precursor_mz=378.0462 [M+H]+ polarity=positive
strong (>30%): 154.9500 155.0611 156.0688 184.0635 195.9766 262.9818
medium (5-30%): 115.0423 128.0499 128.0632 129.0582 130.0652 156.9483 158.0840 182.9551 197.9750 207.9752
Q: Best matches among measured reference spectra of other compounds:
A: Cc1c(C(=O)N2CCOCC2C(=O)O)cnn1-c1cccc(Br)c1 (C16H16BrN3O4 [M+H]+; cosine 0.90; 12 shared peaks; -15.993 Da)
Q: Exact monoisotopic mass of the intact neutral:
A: 377.0375
Q: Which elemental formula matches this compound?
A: C16H16BrN3O3
Q: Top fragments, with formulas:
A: 262.9818 C11H8BrN2O+, 184.0635 C11H8N2O+, 158.0840 C10H10N2+, 156.0688 C10H8N2+, 155.0611 C10H7N2+, 154.9500 C6H4Br+
Q: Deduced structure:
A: Cc1c(C(=O)N(CC(=O)O)C2CC2)cnn1-c1cccc(Br)c1
Q: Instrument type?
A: Bruker timsTOF Pro 2
Q: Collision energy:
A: 60 eV
